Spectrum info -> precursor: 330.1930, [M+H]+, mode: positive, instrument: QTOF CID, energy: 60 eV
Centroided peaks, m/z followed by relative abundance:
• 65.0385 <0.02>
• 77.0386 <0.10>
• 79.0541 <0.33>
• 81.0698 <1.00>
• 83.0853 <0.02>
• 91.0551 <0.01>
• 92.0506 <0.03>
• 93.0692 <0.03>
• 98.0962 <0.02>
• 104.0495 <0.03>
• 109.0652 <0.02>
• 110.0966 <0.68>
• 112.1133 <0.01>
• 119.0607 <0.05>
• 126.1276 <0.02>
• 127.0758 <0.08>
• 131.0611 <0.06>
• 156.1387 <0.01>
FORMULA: C17H23N5O2
GROUPS: ester, secondary amine, benzene ring
SMILES: CCOC(=O)C1(NCc2nnnn2-c2ccccc2)CCCCC1
NAME: ethyl 1-{[(1-phenyl-1H-1,2,3,4-tetrazol-5-yl)methyl]amino}cyclohexane-1-carboxylate
